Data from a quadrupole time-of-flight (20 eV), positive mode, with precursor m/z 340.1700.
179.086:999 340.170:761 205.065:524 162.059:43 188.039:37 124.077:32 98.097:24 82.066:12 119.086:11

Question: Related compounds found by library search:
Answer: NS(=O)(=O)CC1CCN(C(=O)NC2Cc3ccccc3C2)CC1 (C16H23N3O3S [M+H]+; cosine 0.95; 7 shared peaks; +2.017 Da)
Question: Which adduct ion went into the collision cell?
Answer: [M+H]+
Question: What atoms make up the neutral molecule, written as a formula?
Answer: C16H25N3O3S
Question: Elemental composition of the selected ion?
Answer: C16H26N3O3S+
Question: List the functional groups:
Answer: sulfonamide, urea, benzene ring, piperidine
Question: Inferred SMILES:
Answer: S(N)(=O)(=O)CC1CCN(C(=O)NCCc2cccc(C)c2)CC1
